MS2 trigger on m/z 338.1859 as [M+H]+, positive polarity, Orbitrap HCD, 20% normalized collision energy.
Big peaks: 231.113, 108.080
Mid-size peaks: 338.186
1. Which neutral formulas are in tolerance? C20H23N3O2 (-1.2 ppm), C11H25FN7O2P (-1.5 ppm), C15H26F3N3S (-3.9 ppm); 15 CHNOPSFCl formulas within 5 ppm
2. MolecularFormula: C20H23N3O2
3. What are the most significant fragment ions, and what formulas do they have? 231.113 C13H15N2O2+; 108.080 C7H10N+
4. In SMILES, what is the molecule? CCC(=O)N1CCCc2ccc(NC(=O)Nc3cccc(C)c3)cc21
